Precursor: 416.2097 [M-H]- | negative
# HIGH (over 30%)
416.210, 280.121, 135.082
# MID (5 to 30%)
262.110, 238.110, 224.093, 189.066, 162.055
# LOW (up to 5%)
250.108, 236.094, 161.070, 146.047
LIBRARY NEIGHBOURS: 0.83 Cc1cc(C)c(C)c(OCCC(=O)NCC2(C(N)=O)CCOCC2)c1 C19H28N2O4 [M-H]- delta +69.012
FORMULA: C24H27N5O2
FRAGMENTS: 280.121 C15H14N5O-; 262.110 C15H12N5-; 238.110 C13H12N5-; 236.094 C13H10N5-; 224.093 C12H10N5-; 146.047 C6H4N5-; 135.082 C9H11O-
SMILES: Cc1ccc(C)c(OCC(O)Cn2cnc3c(NCc4ccccc4)ncnc32)c1C
INSTRUMENT: Bruker timsTOF Pro 2
COLLISION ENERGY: 20/40/60 eV combined
CCS: 208.8
